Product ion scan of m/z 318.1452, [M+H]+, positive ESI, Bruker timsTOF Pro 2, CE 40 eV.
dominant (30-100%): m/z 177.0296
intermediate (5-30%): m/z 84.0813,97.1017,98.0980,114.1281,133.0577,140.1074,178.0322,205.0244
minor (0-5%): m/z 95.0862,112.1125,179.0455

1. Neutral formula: C14H21F2N3OS
2. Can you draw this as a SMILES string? CC1CCCN(C(=O)Cc2csc(NCC(F)F)n2)C1C
